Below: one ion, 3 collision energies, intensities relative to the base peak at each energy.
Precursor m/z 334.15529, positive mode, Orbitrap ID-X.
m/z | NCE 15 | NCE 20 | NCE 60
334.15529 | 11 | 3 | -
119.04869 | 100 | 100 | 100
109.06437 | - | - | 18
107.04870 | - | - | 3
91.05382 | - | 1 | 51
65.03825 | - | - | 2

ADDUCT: [M+H]+
FRAGMENTS: 119.04869 C8H7O+, 91.05382 C7H7+
FORMULA: C20H19N3O2
SMILES: Cc1ccccc1C(=O)Nc1ccccc1Cc1nc(C2CC2)no1
